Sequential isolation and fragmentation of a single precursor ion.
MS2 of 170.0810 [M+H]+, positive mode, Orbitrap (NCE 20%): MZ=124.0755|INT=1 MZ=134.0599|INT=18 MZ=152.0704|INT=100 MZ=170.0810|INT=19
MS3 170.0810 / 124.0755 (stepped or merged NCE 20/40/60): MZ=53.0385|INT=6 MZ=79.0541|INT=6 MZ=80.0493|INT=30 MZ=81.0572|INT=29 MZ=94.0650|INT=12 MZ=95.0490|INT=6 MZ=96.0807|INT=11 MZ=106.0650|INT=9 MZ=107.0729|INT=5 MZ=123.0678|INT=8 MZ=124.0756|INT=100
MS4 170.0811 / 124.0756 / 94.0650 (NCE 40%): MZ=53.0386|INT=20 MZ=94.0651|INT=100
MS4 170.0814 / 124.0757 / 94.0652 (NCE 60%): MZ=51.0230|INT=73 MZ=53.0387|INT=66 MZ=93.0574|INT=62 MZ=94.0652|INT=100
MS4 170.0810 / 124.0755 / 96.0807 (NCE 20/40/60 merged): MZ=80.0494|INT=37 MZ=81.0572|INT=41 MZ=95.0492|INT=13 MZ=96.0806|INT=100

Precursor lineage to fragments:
C8H12NO3+, minus CH2O2 gives C7H10NO+, minus CH2O gives C6H8N+
C8H12NO3+, minus CH2O2 gives C7H10NO+, minus CH2O gives C6H8N+
C8H12NO3+, minus CH2O2 gives C7H10NO+, minus CO gives C6H10N+
Question: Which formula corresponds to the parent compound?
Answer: C8H11NO3
Question: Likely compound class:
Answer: Pyridoxines
Question: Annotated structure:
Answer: Cc1ncc(CO)c(CO)c1O
Question: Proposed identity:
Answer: pyridoxine
Question: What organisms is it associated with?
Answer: Homo sapiens, Escherichia coli
